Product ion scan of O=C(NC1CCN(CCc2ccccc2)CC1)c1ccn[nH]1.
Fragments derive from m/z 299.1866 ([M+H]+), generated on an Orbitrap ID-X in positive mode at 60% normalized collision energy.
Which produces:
79.0538 [75]
94.0396 [24]
95.0236 [65]
95.0487 [21]
103.0539 [53]
105.0695 [1000]
188.1433 [58]
